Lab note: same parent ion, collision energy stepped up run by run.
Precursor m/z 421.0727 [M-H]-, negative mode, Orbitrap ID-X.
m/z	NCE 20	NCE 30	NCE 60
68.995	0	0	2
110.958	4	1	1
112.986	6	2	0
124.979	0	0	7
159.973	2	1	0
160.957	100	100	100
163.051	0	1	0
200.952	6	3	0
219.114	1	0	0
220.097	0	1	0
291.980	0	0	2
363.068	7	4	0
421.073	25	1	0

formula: C20H20Cl2N2O4
smiles: CN1C(=O)C(C)(C)COc2cc(NC(=O)COc3ccc(Cl)cc3Cl)ccc21
